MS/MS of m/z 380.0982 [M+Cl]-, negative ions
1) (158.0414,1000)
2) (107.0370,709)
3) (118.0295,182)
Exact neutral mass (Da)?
345.1289
Based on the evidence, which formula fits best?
C18H17F2N3O2
State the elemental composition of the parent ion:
C18H17ClF2N3O2-
Double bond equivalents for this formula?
11
Resolved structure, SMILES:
c1cc(OC(F)F)ccc1NC(=O)Nc1cn(CC)c2ccccc12
Which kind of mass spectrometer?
Orbitrap ID-X
Energy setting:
NCE 60%
